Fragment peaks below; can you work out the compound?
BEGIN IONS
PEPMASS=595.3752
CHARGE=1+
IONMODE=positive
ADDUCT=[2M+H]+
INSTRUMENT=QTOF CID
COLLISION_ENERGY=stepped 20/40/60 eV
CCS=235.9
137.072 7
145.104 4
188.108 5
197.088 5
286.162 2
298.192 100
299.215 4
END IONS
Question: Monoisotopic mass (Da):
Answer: 297.1841
Question: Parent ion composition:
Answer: C36H47N6O2+
Question: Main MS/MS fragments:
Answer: 298.192 C18H24N3O+; 188.108 C12H14NO+; 137.072 C7H9N2O+
Question: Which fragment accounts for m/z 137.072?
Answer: C7H9N2O+
Question: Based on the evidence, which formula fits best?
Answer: C18H23N3O
Question: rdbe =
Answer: 9
Question: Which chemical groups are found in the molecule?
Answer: amide; benzene ring; pyrazole
Question: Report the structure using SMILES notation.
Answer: CCC1c2ccccc2CCN1C(=O)c1c(C)nn(C)c1C
Question: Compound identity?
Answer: 1-ethyl-2-(1,3,5-trimethyl-1H-pyrazole-4-carbonyl)-1,2,3,4-tetrahydroisoquinoline
